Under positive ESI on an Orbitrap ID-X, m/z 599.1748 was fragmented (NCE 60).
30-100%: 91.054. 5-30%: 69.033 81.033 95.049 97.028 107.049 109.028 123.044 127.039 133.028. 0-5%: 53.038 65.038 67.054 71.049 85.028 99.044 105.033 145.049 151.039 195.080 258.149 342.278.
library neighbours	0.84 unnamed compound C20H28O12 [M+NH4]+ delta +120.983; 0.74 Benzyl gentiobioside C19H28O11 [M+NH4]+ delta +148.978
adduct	[M+H]+
candidate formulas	C30H30O13 (-1.9 ppm), C31H22N10O2S (+4.6 ppm), C18H34N2O20 (-5.0 ppm); 444 CHNOPSFCl formulas within 5 ppm
formula	C30H30O13
fragments	133.028 C8H5O2+; 127.039 C6H7O3+; 123.044 C7H7O2+; 109.028 C6H5O2+; 107.049 C7H7O+; 91.054 C7H7+; 81.033 C5H5O+; 69.033 C4H5O+
rdbe	16
np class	Shikimates and Phenylpropanoids / Phenylethanoids (C6-C2)
name	Jacaglabroside b
smiles	C(=O)(Cc1ccccc1)OC1C(OC(=O)CC2(O)C=CC(=O)C=C2)OC(COC(=O)CC2(O)C=CC(=O)C=C2)C(O)C1O
reported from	Jacaranda glabra
